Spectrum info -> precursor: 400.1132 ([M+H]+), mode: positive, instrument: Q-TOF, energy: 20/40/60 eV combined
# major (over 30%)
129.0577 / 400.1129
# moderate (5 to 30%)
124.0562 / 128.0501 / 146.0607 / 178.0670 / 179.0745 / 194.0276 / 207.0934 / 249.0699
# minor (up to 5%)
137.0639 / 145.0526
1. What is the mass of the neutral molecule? 399.1053
2. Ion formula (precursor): C20H19FN3O3S+
3. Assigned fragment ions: 207.0934 C11H12FN2O+, 129.0577 C9H7N+, 124.0562 C7H7FN+
4. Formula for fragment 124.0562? C7H7FN+
5. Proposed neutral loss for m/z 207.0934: C9H7NO2S
6. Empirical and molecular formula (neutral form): C20H18FN3O3S
7. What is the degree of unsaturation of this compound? 13
8. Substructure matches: lactam, sulfonamide, benzene ring, pyridine, aryl fluoride
9. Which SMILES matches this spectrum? CN(C1CCN(c2ccccc2F)C1=O)S(=O)(=O)c1cccc2cnccc12
